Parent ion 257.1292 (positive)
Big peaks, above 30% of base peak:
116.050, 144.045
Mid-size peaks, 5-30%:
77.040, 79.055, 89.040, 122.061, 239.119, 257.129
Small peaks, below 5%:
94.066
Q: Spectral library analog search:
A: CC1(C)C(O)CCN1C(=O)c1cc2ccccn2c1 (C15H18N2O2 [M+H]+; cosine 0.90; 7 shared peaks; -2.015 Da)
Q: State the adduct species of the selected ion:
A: [M+H]+
Q: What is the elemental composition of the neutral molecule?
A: C15H16N2O2
Q: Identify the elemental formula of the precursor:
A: C15H17N2O2+
Q: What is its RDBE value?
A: 9
Q: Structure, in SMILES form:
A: O=C(c1cc2ccccn2c1)N1CC(O)C2(CC2)C1
Q: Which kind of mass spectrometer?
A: Bruker timsTOF Pro 2
Q: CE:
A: stepped 20/40/60 eV
Q: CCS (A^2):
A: 160.5
